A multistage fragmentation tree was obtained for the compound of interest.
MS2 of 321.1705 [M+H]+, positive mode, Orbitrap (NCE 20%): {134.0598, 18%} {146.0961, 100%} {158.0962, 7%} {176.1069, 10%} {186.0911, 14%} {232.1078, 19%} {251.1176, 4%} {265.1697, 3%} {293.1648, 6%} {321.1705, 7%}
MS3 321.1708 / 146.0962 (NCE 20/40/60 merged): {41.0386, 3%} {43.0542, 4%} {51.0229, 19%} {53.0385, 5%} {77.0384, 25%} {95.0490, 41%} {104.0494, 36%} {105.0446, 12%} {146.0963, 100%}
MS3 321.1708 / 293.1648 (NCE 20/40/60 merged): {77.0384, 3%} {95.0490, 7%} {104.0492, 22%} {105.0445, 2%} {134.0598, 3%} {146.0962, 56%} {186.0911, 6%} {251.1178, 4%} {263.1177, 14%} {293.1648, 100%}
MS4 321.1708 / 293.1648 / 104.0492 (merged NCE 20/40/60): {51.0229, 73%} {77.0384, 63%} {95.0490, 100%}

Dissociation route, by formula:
C19H21N4O+, minus N2 gives C19H21N2O+, minus C12H15NO gives C7H6N+
{"formula": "C19H20N4O", "smiles": "CCCc1c(C(=O)N(C)c2ccccc2)nnn1-c1ccccc1"}
